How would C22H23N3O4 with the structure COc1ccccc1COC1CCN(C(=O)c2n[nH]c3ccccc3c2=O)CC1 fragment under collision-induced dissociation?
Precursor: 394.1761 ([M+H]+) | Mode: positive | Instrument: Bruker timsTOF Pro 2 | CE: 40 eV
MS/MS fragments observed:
BEGIN PEAKS
mz[91.055] = 0.70 <C7H7+>
mz[93.070] = 0.12 <C7H9+>
mz[121.066] = 1.00 <C8H9O+>
mz[145.040] = 0.08 <C8H5N2O+>
mz[173.035] = 0.09 <C9H5N2O2+>
END PEAKS
CCS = 190.9
